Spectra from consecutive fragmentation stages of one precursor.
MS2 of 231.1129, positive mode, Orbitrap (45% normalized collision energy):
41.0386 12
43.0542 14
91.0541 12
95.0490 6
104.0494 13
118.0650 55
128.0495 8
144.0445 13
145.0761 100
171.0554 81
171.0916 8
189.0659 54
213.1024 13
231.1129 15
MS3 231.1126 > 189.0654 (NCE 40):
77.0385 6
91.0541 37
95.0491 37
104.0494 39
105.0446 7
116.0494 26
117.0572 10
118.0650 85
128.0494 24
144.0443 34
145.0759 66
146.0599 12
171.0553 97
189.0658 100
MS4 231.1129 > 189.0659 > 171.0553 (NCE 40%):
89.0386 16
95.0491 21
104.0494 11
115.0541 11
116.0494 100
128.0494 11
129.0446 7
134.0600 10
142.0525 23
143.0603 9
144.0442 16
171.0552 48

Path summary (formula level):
C13H15N2O2+ -(C3H6)-> C10H9N2O2+ -(H2O)-> C10H7N2O+
1. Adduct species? [M+H]+
2. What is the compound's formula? C13H14N2O2
3. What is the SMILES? CC(C)c1nn(-c2ccccc2)cc1C(=O)O
4. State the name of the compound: 1-phenyl-3-(propan-2-yl)-1H-pyrazole-4-carboxylic acid
